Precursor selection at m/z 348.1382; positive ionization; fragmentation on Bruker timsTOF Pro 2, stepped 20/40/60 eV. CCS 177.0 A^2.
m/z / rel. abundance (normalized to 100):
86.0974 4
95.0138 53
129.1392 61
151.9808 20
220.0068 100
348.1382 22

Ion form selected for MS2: [M+H]+. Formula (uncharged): C17H21N3O3S. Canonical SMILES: CCCN1CCN(C(=O)c2ccsc2NC(=O)c2ccco2)CC1. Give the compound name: N-[3-(4-propylpiperazine-1-carbonyl)thiophen-2-yl]furan-2-carboxamide.
